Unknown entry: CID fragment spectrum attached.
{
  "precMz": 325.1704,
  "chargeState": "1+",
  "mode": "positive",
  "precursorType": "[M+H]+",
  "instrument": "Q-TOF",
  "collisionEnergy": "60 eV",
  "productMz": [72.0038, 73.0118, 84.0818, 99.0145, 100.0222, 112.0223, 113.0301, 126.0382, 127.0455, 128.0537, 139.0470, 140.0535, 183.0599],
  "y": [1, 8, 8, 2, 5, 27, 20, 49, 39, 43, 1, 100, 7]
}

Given [M+H]+, one obtains M = 325.1704 - 1.0073 = 324.1631 Da.
Accurate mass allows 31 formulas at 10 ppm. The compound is C15H24N4O2S (+3.5 ppm, 6 rings plus double bonds).
The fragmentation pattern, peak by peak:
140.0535 C7H10NS+, loss of C8H15N3O2
128.0537 C6H10NS+, loss of C9H15N3O2
127.0455 C6H9NS+, loss of C9H16N3O2
126.0382 C6H8NS+, loss of C9H17N3O2
112.0223 C5H6NS+, loss of C10H19N3O2
Name: 1-(1-acetylpiperidin-4-yl)-3-[2-(4-methyl-1,3-thiazol-2-yl)propyl]urea; Formula: C15H24N4O2S; SMILES: CC(=O)N1CCC(NC(=O)NCC(C)c2nc(C)cs2)CC1
